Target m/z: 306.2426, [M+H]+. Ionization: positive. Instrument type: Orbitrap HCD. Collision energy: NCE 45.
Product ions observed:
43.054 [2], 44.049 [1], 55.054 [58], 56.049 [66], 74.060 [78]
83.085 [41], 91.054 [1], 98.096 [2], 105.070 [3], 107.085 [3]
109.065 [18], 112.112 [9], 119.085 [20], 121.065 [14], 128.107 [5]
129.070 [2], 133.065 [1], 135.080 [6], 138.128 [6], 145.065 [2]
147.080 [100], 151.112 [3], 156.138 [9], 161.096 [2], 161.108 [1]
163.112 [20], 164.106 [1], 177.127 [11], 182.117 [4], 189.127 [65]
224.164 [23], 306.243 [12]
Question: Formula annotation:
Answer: C19H31NO2
Question: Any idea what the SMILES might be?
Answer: Cc1ccc(C(C)C)c(OCC(O)CNC2CCCCC2)c1
